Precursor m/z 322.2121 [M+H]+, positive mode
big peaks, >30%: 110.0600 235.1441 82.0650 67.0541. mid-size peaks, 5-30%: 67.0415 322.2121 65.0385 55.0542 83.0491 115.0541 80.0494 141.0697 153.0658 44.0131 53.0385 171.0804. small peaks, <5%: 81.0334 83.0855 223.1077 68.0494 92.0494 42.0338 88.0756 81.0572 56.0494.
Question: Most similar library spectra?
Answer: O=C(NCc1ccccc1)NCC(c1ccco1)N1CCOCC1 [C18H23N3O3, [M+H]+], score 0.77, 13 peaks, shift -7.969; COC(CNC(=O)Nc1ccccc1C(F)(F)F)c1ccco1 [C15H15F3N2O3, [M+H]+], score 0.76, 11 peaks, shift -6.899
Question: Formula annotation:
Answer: C17H27N3O3
Question: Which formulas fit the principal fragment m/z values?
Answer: 235.1441 C13H19N2O2+, 110.0600 C6H8NO+, 82.0650 C5H8N+
Question: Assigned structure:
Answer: O=C(NCC(c1ccco1)N1CCOCC1)NC1CCCCC1
Question: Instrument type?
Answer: Orbitrap ID-X, MSn scans merged into one pseudo-MS2
Question: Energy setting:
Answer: merged NCE 20/30/40/60
